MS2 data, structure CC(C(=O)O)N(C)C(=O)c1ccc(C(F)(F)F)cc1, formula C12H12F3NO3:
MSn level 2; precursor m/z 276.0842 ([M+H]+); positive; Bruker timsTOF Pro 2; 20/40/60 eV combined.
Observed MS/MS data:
(95.030,8) | (125.020,5) | (145.026,93) | (173.022,100) | (230.080,8)
